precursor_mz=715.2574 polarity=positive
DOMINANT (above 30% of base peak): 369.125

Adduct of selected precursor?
[2M+Na]+
Neutral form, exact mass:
346.1351
Composition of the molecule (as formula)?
C18H22N2O3S
Composition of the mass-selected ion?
C36H44N4NaO6S2+
MS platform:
Bruker timsTOF Pro 2
Which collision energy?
60 eV
CCS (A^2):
245.4
